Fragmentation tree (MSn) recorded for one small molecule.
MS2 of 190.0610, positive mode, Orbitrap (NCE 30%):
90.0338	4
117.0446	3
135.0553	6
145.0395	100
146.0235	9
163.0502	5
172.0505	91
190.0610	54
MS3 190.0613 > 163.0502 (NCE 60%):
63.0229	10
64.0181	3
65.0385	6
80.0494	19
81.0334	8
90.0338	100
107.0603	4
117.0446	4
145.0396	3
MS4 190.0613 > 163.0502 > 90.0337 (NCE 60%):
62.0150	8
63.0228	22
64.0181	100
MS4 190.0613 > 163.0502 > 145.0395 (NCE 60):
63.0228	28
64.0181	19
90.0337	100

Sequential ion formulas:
C9H8N3O2+ -(CHN)-> C8H7N2O2+ -(H2O)-> C8H5N2O+
ADDUCT: [M+H]+
FORMULA: C9H7N3O2
SMILES: c1ccc(-n2cncn2)c(C(=O)O)c1
NAME: 2-(1H-1,2,4-triazol-1-yl)benzoic acid
